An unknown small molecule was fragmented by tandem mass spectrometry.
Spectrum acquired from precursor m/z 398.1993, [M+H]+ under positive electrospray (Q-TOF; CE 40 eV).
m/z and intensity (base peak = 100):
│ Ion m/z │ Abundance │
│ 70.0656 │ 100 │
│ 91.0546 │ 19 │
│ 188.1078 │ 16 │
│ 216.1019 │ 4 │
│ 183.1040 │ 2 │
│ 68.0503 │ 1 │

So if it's [M+H]+, the molecule itself is 398.1993 - 1.0073 = 397.1920 Da.
Accurate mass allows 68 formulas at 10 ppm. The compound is C21H24FN5O2 (+1.6 ppm, 12 rings plus double bonds).
So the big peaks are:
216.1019 C13H14NO2+, loss of C8H11FN4
91.0546 C7H7+, loss of C14H18FN5O2; benzyl/tropylium
70.0656 C4H8N+, loss of C17H17FN4O2; pyrrolinium (proline/pyrrolidine immonium)
Best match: O=C(C1CCCN1C(=O)Cc1ccccc1)N1CCN(c2ncc(F)cn2)CC1 [C21H24FN5O2]
